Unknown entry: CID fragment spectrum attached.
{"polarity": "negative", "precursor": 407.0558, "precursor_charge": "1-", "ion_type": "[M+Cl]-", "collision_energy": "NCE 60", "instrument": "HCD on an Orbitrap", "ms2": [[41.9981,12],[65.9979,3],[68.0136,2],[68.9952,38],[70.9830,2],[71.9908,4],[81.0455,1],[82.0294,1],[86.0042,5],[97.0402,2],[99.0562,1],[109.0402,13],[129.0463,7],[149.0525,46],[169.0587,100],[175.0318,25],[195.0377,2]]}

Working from [M+Cl]-: M = 407.0558 - 34.9694 = 372.0864 Da.
Against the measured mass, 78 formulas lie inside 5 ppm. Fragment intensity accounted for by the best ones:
C13H17F4N2O4P +0.5 ppm, 86%
C15H15F3N4O2S -1.0 ppm, 100%
C12H13F5N4O4 +1.9 ppm, 85%
C18H14F2N4OS +2.0 ppm, 86%
C16H19F2N2O2PS -2.4 ppm, 86%
Formula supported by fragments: C15H15F3N4O2S, -1.0 ppm, RDBE 9.
Fragment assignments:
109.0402 C5H5N2O-, loss of C10H10ClF3N2OS
86.0042 C3HFNO-, loss of C12H14ClF2N3OS
68.9952 CF3-, loss of C14H15ClN4O2S
65.9979 C3NO-, loss of C12H15ClF3N3OS
41.9981 CNO-, loss of C14H15ClF3N3OS; cyanate
Parts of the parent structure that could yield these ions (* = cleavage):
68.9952 *C(F)(F)F
Structure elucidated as c1(-c2ccccc2)nscc1NC(=O)NC(C)C(=O)NCC(F)(F)F; its formula is C15H15F3N4O2S.
